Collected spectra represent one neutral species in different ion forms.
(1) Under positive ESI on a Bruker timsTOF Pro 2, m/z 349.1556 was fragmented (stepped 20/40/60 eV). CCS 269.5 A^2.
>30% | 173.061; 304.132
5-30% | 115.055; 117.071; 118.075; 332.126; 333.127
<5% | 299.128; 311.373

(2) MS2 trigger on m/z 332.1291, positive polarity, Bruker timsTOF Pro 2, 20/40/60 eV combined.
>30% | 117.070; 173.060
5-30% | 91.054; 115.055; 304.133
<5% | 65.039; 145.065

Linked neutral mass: 348.1483 from 349.1556 as [M+H]+, 348.1484 from 332.1291 as [M+H-NH3]+
Formula: C21H20N2O3
Fragments: from the [M+H]+ precursor, 333.127 C20H17N2O3+; 173.061 C11H9O2+; 117.071 C9H9+; 115.055 C9H7+
Smiles: c1(C(=O)N2Cc3ccccc3CC2C(N)=O)cc2cc(C)c(C)cc2o1
